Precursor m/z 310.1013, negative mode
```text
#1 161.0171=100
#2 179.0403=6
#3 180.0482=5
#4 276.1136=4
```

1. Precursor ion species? [M-H]-
2. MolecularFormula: C17H17N3OS
3. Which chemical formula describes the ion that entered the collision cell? C17H16N3OS-
4. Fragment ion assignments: 180.0482 C9H10NOS-, 179.0403 C9H9NOS-, 161.0171 C8H5N2S-
5. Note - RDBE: 11
6. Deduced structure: Cc1ccc(NC(=O)CSCc2nc3ccccc3[nH]2)cc1
7. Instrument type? Orbitrap ID-X
8. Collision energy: NCE 30
